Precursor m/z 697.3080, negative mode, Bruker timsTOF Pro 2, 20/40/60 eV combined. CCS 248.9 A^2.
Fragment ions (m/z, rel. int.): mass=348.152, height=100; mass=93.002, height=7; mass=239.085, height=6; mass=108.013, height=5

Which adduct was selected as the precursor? [2M-H]-. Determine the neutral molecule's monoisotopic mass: 349.1572. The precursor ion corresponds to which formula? C32H45N10O4S2-. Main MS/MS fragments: 239.085 C11H15N2O2S-; 108.013 C2H6NO2S-; 93.002 C2H5O2S-. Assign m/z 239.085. C11H15N2O2S-. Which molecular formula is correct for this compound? C16H23N5O2S. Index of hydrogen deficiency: 8. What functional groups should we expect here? aniline nitrogen; sulfonamide; benzene ring. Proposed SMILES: CCc1nc(CNc2cccc3c2CCN(S(=O)(=O)CC)C3)n[nH]1.
